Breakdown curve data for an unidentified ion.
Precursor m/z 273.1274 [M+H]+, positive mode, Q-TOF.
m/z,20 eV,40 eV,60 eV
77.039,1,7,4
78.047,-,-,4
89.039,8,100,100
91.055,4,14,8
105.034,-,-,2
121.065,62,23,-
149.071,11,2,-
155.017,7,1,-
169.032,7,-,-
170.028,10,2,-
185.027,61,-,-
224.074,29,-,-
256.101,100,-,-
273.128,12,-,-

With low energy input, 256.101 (C12H18NO3S+) is the prominent product ion; with high energy input, 89.039 (C7H5+) is.
Fragments	256.101 C12H18NO3S+, 224.074 C11H14NO2S+, 185.027 C8H9O3S+, 121.065 C8H9O+, 91.055 C7H7+, 89.039 C7H5+
Formula	C12H20N2O3S
Smiles	COCc1cccc(S(=O)(=O)NCC(C)(C)N)c1
Name	N-(2-amino-2-methylpropyl)-3-(methoxymethyl)benzene-1-sulfonamide
